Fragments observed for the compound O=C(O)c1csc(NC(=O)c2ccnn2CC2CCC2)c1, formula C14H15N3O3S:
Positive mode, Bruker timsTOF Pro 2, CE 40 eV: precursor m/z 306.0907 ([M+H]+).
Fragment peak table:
220.0168: I = 5
126.0011: I = 36
98.0064: I = 12
95.0244: I = 100
